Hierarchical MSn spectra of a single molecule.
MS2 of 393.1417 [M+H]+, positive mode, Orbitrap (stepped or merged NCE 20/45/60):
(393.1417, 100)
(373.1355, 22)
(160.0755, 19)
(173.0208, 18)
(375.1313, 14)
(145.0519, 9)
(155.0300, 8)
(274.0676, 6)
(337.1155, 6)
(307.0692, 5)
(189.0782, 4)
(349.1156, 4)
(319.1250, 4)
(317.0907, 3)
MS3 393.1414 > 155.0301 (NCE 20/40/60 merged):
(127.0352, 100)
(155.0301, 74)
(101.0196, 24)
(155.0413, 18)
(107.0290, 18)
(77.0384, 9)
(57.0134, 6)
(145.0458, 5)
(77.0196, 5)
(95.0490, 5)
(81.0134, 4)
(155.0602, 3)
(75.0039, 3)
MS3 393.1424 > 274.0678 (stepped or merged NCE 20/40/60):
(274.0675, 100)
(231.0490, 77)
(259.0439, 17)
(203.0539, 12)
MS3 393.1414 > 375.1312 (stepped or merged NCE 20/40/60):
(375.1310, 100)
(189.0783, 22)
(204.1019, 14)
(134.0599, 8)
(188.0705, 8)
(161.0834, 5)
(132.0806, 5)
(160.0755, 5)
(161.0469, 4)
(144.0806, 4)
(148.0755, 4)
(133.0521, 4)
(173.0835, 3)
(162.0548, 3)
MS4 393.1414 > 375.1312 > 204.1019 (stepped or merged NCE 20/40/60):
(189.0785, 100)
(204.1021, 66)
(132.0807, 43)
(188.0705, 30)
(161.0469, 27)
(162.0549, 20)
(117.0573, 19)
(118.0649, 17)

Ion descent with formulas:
C20H20F3N2O3+ -(C12H15FN2O2)-> C8H5F2O+
C20H20F3N2O3+ -(C5H10FNO)-> C15H10F2NO2+
C20H20F3N2O3+ -(H2O)-> C20H18F3N2O2+ -(C8H4F3N)-> C12H14NO2+
Formula: C20H19F3N2O3
Name: N-[4-methoxy-3-(2-oxopiperidin-1-yl)phenyl]-3-(trifluoromethyl)benzamide
Smiles: COc1ccc(NC(=O)c2cccc(C(F)(F)F)c2)cc1N1CCCCC1=O
